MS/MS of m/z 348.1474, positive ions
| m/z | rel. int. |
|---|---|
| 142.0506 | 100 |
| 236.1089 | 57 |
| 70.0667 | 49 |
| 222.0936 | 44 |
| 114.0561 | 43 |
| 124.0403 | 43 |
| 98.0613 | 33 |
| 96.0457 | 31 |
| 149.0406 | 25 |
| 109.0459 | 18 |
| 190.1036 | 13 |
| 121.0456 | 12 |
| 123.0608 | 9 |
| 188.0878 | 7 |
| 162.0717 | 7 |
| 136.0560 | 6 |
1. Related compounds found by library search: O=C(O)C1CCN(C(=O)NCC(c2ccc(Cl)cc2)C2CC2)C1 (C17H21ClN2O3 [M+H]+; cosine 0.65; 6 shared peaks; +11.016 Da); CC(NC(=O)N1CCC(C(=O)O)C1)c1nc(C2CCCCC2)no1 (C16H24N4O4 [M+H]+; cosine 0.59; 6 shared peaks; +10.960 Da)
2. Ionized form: [M+H]+
3. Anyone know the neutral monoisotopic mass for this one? 347.1394
4. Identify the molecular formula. C16H18FN5O3
5. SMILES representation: Cc1nnnn1C(Cc1ccc(F)cc1)C(=O)N1CCC(C(=O)O)C1
6. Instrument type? Bruker timsTOF Pro 2
7. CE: 40 eV
8. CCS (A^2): 178.8
